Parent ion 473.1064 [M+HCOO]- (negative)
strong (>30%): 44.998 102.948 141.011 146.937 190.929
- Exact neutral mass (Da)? 428.1074
- Predicted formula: C21H21ClN4O2S
- Interpreted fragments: 141.011 C7H6ClO-
- In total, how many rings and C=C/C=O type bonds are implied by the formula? 13
- Give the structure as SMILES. Cc1cc(OCc2nnc(SCC(=O)N3CCc4ccccc43)n2C)ccc1Cl
- Instrument: Orbitrap ID-X
- CE: merged NCE 20/45/60
